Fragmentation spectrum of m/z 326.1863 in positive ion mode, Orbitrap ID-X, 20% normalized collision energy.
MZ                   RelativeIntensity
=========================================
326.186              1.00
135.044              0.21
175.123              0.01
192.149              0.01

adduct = [M+H]+
neutral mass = 325.1790
candidate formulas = C19H23N3O2 (0.0 ppm), C13H29Cl2N5 (-3.0 ppm), C16H24FN3O3 (-3.5 ppm); 13 CHNOPSFCl formulas within 5 ppm
formula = C19H23N3O2
precursor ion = C19H24N3O2+
fragments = 135.044 C8H7O2+
smiles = Cc1ccc(O)cc1C(=O)N1CCCC2c3ncn(C)c3CCC21
